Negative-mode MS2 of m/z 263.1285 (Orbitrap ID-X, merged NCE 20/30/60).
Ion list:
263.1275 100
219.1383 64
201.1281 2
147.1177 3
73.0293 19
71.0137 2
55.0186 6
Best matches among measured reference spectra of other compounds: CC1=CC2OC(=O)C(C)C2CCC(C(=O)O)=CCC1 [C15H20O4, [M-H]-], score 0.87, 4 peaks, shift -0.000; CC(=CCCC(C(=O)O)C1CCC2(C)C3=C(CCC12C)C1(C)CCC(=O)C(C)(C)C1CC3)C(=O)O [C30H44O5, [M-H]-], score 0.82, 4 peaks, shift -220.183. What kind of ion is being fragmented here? [M-H]-. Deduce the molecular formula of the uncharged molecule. C15H20O4.
